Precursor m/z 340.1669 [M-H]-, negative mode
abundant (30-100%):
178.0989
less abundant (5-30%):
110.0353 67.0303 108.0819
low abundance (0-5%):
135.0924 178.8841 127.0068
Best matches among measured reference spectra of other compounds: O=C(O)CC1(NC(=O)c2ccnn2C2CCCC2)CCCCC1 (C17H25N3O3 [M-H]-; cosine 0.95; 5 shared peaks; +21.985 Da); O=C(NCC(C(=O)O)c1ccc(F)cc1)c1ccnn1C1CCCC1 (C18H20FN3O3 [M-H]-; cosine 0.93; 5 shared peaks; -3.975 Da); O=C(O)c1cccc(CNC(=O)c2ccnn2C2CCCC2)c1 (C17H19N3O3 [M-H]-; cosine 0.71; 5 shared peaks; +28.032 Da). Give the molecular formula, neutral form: C19H23N3O3. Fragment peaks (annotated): 178.0989 C9H12N3O-, 110.0353 C4H4N3O-, 67.0303 C3H3N2-. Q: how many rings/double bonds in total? 10. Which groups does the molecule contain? carboxylic acid, amide, benzene ring, pyrazole. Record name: 3-[(1-cyclopentyl-1H-pyrazol-5-yl)formamido]-2-methyl-2-phenylpropanoic acid. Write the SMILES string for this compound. CC(CNC(=O)c1ccnn1C1CCCC1)(C(=O)O)c1ccccc1. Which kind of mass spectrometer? Bruker timsTOF Pro 2. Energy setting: 40 eV. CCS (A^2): 183.1.
